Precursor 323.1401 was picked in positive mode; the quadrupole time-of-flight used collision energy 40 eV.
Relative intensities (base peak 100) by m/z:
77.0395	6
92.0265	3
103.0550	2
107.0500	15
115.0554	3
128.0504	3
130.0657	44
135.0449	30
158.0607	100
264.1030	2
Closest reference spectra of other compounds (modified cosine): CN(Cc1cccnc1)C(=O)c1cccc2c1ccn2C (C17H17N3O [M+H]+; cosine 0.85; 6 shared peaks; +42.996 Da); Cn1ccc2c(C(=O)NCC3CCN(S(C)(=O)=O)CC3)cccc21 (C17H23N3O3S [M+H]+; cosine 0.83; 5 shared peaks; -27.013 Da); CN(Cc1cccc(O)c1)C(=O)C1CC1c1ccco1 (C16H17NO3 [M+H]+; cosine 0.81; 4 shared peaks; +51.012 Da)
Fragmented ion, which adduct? [M+H]+
So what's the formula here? C19H18N2O3
Key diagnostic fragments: 135.0449 = methylenedioxybenzyl or methoxybenzoyl, 77.0395 = phenyl
Top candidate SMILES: COc1cccc(C(=O)N(C)Cc2cc3ccccc3[nH]c2=O)c1
